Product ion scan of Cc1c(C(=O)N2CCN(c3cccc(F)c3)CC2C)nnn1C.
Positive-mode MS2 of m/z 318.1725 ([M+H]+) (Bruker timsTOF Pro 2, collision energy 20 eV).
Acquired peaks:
96.0810 13 C6H10N+
98.0603 67 C5H8NO+
110.0961 6
112.0763 9 C6H10NO+
122.0605 5
124.0509 16 C5H6N3O+
150.0719 6 C9H9FN+
164.0874 9 C10H11FN+
167.0930 31 C7H11N4O+
176.0872 10 C11H11FN+
181.1088 17 C8H13N4O+
191.0980 17 C11H12FN2+
193.1127 9 C11H14FN2+
219.0929 25 C12H12FN2O+
233.1084 9
261.1148 21 C13H14FN4O+
262.1693 3
275.1293 6 C14H16FN4O+
290.1647 9
318.1727 100 C16H21FN5O+
Ion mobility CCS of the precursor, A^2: 173.6
